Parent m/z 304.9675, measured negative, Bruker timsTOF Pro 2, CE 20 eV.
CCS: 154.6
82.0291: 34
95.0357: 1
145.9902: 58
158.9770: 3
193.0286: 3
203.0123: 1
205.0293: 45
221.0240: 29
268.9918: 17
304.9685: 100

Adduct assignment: [M-H]-
From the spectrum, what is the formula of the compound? C9H8Cl2N4O2S
Which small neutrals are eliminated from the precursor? ClH (hydrogen chloride) to 268.9918
Deduced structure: O=S(=O)(Cc1c(Cl)cccc1Cl)Nc1nnc[nH]1
Compound: 1-(2,6-dichlorophenyl)-N-(4H-1,2,4-triazol-3-yl)methanesulfonamide
